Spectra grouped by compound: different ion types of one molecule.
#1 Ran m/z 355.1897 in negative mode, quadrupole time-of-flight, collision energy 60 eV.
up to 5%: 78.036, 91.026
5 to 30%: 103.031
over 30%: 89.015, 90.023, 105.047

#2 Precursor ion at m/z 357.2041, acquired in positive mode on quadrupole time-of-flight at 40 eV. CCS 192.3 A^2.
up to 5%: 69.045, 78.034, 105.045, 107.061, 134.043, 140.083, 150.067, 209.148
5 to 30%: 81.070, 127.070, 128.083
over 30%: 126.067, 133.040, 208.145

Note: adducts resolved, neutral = 356.1970 from 355.1897 as [M-H]-; 356.1968 from 357.2041 as [M+H]+.
Formula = C18H24N6O2
Fragments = from the [M+H]+ precursor, 208.145 C11H18N3O+; 133.040 C7H5N2O+; 128.083 C5H10N3O+; 126.067 C5H8N3O+; 81.070 C6H9+
Smiles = Cn1c(C#N)ccc1C(=O)NC1CCCCC1Cc1nn(C)c(=O)n1C
